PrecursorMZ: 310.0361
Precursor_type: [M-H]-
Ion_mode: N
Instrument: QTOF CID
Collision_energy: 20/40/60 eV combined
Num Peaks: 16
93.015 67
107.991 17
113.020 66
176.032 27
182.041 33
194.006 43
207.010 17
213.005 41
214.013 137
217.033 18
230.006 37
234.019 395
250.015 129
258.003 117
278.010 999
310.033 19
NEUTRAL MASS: 311.0428
CANDIDATE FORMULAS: C7H11F2N7OS2 (-0.3 ppm), C14H9ClF3N3 (-1.1 ppm), C14H11F2NO3S (+1.9 ppm), C12H13F4NS2 (+2.6 ppm), C7H12ClFN7O2P (-9.3 ppm); 72 CHNOPSFCl formulas within 10 ppm
FORMULA: C14H11F2NO3S
PRECURSOR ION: C14H10F2NO3S-
NAME: methyl 2-(2,5-difluorophenyl)-2-[(thiophen-3-yl)formamido]acetate
SMILES: COC(=O)C(NC(=O)c1ccsc1)c1cc(F)ccc1F
